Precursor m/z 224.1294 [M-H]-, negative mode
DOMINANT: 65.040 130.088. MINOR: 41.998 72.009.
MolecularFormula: C12H19NO3. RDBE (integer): 4. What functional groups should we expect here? carboxylic acid; amide. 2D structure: CC(C)(C)C(NC(=O)C1CC=CC1)C(=O)O. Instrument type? Orbitrap ID-X. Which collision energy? 60% (normalized).
